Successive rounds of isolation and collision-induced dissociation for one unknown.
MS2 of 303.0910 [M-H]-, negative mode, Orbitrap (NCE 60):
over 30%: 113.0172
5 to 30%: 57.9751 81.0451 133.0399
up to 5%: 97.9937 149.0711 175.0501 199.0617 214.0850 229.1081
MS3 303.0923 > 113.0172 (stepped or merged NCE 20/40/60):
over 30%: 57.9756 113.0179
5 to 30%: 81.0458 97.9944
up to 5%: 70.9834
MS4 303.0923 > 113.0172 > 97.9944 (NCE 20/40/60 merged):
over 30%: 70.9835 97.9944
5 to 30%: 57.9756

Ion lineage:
C14H15N4O2S- -(C10H10N2O2)-> C4H5N2S- -(CH3)-> C3H2N2S-
formula: C14H16N4O2S
smiles: CC(=O)Nc1ccc(NC(=O)CSc2nccn2C)cc1
